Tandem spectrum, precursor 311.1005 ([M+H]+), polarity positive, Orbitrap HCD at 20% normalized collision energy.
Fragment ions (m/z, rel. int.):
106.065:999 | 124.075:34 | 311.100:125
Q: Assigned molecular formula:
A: C15H13F3N2O2
Q: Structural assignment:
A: O=C(Nc1cccc(C(F)(F)F)c1)OCCc1ccccn1
Q: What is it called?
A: 2-(2-pyridinyl)ethyl 3-(trifluoromethyl)phenylcarbamate
